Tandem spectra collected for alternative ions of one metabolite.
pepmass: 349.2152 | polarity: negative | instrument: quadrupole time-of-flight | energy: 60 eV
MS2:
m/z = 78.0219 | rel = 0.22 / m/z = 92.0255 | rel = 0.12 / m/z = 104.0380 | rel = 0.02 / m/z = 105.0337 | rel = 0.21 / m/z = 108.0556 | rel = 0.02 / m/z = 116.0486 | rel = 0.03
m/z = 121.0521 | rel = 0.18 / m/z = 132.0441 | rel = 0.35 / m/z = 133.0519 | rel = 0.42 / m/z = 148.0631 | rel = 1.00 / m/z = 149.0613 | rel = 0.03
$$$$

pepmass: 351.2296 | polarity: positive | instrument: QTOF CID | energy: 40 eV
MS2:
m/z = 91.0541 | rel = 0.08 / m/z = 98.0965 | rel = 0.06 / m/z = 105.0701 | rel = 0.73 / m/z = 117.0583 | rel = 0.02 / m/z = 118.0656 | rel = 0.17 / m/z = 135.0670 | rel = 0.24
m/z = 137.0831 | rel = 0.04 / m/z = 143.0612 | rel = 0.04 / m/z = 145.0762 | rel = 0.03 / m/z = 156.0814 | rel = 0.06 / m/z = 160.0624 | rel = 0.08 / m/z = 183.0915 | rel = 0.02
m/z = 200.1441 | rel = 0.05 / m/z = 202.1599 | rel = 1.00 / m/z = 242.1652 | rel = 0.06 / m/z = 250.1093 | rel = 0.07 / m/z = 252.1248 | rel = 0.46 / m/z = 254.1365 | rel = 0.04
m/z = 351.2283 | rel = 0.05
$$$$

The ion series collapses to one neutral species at 350.2225 from 349.2152 as [M-H]-, 350.2223 from 351.2296 as [M+H]+.
1. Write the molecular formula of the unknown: C20H26N6
2. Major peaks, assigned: from the [M+H]+ precursor, 252.1248 C14H14N5+, 202.1599 C14H20N+, 135.0670 C6H7N4+, 118.0656 C8H8N+, 105.0701 C8H9+
3. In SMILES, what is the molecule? Cc1nnc2ccc(NCc3ccccc3CN3CCCC(C)C3)nn12
